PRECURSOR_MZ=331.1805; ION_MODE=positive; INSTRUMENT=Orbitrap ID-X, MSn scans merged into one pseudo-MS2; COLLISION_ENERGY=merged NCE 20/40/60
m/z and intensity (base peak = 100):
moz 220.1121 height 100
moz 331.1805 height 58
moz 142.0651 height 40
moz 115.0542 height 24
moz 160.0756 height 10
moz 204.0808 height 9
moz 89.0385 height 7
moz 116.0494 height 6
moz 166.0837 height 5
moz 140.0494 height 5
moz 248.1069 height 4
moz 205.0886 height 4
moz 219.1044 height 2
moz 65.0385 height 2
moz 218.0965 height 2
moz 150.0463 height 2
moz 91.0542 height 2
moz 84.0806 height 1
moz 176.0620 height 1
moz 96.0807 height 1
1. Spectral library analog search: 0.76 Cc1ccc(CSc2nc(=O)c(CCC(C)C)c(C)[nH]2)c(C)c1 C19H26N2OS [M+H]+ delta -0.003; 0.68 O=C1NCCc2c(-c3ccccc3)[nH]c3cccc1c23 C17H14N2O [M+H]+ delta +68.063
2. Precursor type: [M+H]+
3. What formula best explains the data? C22H22N2O
4. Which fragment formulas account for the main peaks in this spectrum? 220.1121 C16H14N+, 204.0808 C15H10N+, 142.0651 C10H8N+
5. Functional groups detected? amide, benzene ring, pyridine, piperidine
6. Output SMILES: Cc1ccc2nc(-c3ccccc3)cc(C(=O)N3CCCCC3)c2c1
